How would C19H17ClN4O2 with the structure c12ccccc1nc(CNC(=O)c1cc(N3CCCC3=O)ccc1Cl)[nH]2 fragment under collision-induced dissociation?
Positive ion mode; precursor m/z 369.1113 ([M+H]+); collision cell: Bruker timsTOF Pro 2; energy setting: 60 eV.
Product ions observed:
mass = np.array([104.0503, 130.0654, 131.0639, 138.0110, 139.0180, 166.0057, 194.0371, 222.0321])
I = np.array([23, 28, 78, 34, 19, 45, 100, 29])
Ion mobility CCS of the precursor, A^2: 187.8
